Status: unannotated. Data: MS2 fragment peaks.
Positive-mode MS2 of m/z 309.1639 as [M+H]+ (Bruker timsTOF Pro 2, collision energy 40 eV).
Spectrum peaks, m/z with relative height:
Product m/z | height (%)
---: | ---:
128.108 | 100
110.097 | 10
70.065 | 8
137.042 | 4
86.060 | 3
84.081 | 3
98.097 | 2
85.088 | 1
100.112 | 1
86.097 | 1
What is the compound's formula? C16H24N2O2S
SMILES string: CC1CN(CC(=O)N2CCCC2c2cccs2)CC(C)O1
